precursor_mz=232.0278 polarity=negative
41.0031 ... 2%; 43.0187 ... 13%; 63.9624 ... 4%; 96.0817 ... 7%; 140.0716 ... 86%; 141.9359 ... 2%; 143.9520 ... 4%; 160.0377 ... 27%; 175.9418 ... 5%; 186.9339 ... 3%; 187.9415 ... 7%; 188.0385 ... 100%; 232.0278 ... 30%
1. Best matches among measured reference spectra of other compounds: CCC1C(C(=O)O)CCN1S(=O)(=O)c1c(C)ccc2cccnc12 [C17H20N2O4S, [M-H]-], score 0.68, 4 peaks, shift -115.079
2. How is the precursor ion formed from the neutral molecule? [M-H]-
3. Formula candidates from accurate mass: C10H8N3O2P (-1.4 ppm), C8H11NO5S (-3.1 ppm), C6H5F2N5O3 (-4.2 ppm); 8 CHNOPSFCl formulas within 5 ppm
4. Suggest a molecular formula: C8H11NO5S
5. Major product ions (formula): 188.0385 C7H10NO3S-; 140.0716 C7H10NO2-; 43.0187 C2H3O-
6. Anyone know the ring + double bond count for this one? 4
7. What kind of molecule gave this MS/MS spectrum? Organic acids and derivatives > Carboxylic acids and derivatives > Amino acids, peptides, and analogues
8. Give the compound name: Sulbactam
9. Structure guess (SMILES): C1(=O)CC2N1C(C(=O)O)C(C)(C)S2(=O)=O
10. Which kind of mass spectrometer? Orbitrap ID-X
11. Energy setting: NCE 15
